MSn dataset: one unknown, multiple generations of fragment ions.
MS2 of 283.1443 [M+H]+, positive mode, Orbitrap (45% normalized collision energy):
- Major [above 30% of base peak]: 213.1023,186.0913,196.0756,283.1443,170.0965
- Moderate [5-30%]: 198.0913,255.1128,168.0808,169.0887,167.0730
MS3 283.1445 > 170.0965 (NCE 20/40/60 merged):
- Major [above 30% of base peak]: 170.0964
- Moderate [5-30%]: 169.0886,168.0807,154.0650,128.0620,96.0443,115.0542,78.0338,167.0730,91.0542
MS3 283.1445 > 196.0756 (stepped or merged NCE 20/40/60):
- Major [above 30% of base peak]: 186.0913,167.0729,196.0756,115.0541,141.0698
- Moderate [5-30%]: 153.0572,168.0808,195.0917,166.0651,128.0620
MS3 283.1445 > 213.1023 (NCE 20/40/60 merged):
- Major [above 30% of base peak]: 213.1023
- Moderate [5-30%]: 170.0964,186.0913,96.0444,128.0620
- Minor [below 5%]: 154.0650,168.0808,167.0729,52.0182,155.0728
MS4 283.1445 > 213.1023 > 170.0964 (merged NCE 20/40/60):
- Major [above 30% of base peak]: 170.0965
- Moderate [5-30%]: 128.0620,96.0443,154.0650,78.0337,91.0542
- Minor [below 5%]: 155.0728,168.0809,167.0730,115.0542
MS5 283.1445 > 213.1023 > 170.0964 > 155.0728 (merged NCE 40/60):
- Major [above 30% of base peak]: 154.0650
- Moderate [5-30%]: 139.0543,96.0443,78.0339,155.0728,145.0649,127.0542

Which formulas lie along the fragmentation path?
C17H19N2O2+ -(C5H7NO2)-> C12H12N+
C17H19N2O2+ -(C4H9NO)-> C13H10NO+
C17H19N2O2+ -(C4H6O)-> C13H13N2O+ -(CHNO)-> C12H12N+ -(CH3)-> C11H9N+
{"formula": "C17H18N2O2", "name": "5-(3-methylphenyl)-N-(oxolan-3-yl)pyridine-3-carboxamide", "smiles": "Cc1cccc(-c2cncc(C(=O)NC3CCOC3)c2)c1"}
